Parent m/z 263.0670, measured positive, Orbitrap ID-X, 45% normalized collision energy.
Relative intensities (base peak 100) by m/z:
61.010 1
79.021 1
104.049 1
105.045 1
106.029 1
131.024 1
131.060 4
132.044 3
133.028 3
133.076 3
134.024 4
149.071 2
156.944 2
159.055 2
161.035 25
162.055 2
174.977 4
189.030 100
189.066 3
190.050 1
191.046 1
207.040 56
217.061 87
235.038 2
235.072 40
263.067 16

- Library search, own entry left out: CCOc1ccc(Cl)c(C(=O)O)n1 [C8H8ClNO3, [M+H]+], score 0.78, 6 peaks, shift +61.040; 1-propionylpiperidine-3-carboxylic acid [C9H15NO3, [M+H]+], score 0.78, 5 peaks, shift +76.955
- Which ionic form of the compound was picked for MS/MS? [M+H]+
- Molecular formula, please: C12H10N2O5
- Which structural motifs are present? carboxylic acid; benzene ring
- 2D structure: O=c1c(C(=O)O)nn(CC)c2cc3c(cc12)OCO3
- Name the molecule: cinoxacin
